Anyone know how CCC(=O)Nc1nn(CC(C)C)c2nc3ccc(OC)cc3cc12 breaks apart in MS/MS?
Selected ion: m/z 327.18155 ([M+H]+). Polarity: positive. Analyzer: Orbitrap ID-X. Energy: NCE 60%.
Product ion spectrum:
strong (>30%): 215.09237 [C11H11N4O+]
medium (5-30%): 253.10781 [C14H13N4O+] 200.06883 198.06580 [C11H8N3O+] 187.08628 172.07411
weak (<5%): 271.15521 [C15H19N4O+] 271.11882 [C14H15N4O2+] 214.08429 [C11H10N4O+]
